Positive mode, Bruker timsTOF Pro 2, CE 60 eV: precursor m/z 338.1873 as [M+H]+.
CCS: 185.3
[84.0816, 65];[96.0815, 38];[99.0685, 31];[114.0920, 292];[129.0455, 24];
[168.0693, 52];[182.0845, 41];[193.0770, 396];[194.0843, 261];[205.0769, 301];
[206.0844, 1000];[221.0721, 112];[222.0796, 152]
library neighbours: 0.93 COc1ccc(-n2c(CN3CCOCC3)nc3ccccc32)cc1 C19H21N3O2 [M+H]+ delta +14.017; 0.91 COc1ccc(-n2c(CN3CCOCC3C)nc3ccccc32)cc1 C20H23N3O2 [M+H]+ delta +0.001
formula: C20H23N3O2
groups: methoxy; tertiary amine; benzene ring; morpholine; imidazole
smiles: COc1ccc(-n2c(CN3CCOC(C)C3)nc3ccccc32)cc1
name: 1-(4-methoxyphenyl)-2-[(2-methylmorpholin-4-yl)methyl]-1H-1,3-benzodiazole
